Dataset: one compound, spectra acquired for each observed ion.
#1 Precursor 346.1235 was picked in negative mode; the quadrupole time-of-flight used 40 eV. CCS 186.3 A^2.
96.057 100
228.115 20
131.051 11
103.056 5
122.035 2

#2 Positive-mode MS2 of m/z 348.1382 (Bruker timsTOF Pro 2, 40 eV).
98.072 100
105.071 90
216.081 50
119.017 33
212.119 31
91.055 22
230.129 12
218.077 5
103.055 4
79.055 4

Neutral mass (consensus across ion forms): 347.1308 from 346.1235 as [M-H]-; 347.1309 from 348.1382 as [M+H]+
Formula	C17H21N3O3S
Fragments	from the [M+H]+ precursor, 212.119 C13H14N3+, 119.017 C4H7O2S+, 105.071 C8H9+, 98.072 C4H8N3+, 91.055 C7H7+
Smiles	C1C(n2nc(C)cc2NC(=O)CCc2ccccc2)CCS1(=O)=O
